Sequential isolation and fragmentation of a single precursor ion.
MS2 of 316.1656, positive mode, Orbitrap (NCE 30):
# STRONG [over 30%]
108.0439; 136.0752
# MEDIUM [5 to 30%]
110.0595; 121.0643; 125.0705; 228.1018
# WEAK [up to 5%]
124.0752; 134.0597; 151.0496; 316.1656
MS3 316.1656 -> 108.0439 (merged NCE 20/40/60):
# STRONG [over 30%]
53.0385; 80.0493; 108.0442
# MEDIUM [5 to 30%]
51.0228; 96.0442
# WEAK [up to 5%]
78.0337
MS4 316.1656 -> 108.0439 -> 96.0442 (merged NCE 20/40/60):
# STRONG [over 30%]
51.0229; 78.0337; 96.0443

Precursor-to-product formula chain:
C17H22N3O3+ -(C11H16N2O2)-> C6H6NO+ -(C)-> C5H6NO+
ADDUCT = [M+H]+
FORMULA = C17H21N3O3
NAME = 3-[(2-ETHOXYPYRIDIN-3-YL)METHYL]-1-[(3-METHOXYPHENYL)METHYL]UREA
SMILES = c1ccnc(OCC)c1CNC(=O)NCc1cccc(OC)c1
